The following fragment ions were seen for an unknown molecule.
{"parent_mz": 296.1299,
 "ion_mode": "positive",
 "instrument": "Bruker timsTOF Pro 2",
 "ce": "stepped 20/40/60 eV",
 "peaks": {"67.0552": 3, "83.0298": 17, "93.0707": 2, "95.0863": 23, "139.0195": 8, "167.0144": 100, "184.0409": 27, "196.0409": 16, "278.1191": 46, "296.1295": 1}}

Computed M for [M+H]+: 296.1299 - 1.0073 = 295.1226
Tolerance 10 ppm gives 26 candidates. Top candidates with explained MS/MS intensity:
C8H18FN7O2S -0.2 ppm, 100%
C15H18FNO4 +2.2 ppm, 100%
C13H20F3NOS +2.9 ppm, 97%
C10H19ClFN5O2 +5.1 ppm, 97%
Candidate C15H18FNO4 preferred (+2.2 ppm, RDBE 7); candidates such as C8H18FN7O2S achieve the same coverage only with more heteroatom kinds.
Diagnostic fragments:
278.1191 C15H17FNO3+, loss of water (H2O)
196.0409 C9H7FNO3+, loss of C6H12O
184.0409 C8H7FNO3+, loss of C7H12O
167.0144 C8H4FO3+, loss of C7H15NO
139.0195 C7H4FO2+, loss of C8H15NO2
95.0863 C7H11+, loss of C8H8FNO4
67.0552 C5H7+, loss of C10H12FNO4
What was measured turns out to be C1(O)CCCCC1CNC(=O)c1ccc(C(=O)O)cc1F, i.e. C15H18FNO4.
